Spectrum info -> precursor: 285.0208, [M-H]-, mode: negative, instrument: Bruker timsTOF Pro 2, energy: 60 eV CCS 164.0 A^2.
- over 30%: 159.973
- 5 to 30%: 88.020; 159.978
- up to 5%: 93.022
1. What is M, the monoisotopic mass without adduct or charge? 286.0276
2. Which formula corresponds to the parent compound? C12H12Cl2N2O2
3. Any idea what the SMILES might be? O=C1CCCC(C(=O)Nc2cc(Cl)cc(Cl)c2)N1
